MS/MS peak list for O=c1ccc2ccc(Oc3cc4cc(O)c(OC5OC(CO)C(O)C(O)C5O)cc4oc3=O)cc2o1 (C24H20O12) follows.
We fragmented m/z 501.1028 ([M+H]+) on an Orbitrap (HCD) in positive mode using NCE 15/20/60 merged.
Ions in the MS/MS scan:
mz,intensity,formula
69.0330,4,C4H5O+
85.0279,5,C4H5O2+
147.0440,3,C9H7O2+
150.0308,4,C8H6O3+
163.0387,3,C9H7O3+
165.0181,42,C8H5O4+
177.0176,3,C9H5O4+
178.0260,4,C9H6O4+
295.0609,2,C17H11O5+
339.0495,100,C18H11O7+
501.1024,6,C24H21O12+
